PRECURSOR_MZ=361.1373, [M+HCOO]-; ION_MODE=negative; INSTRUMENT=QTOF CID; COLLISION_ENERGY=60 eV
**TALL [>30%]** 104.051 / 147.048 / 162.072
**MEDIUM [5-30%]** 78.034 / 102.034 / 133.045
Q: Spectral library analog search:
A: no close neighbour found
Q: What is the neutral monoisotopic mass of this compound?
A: 316.1387
Q: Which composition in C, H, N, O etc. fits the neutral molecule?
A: C18H18F2N2O
Q: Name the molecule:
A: N-{[1-(2,4-difluorophenyl)cyclopropyl]methyl}-3-(pyridin-4-yl)propanamide
Q: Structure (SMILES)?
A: O=C(CCc1ccncc1)NCC1(c2ccc(F)cc2F)CC1
